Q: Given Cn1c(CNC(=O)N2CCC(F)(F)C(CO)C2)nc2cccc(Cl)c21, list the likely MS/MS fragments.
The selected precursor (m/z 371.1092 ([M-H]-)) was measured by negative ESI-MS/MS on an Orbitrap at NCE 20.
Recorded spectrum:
high, above 30% of base peak: 162.059,220.028,351.102,371.109
mid, 5-30%: 301.086,333.091
low, below 5%: 321.092,324.143
